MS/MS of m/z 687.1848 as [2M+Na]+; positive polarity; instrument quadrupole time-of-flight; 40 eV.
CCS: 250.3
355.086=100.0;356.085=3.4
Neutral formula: C17H14F2N2O3. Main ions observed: 355.086 C17H14F2N2NaO3+.
